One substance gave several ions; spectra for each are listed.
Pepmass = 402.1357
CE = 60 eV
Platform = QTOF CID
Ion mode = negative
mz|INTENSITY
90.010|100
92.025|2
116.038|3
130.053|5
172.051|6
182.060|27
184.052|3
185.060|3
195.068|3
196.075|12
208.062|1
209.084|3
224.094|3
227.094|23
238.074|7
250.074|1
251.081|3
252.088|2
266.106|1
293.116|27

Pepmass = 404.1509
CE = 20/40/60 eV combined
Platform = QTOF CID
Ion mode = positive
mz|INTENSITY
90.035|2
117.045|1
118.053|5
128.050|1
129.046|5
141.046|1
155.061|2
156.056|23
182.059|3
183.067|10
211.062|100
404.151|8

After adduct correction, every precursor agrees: 403.1430 from 402.1357 as [M-H]-, 403.1436 from 404.1509 as [M+H]+.
Give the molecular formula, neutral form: C17H21N7O3S. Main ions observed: from the [M+H]+ precursor, 211.062 C11H7N4O+; 183.067 C10H7N4+; 156.056 C9H6N3+. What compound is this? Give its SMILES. CN(C)S(=O)(=O)N1CCN(C(=O)c2ccc(-n3ncc(C#N)c3N)cc2)CC1.
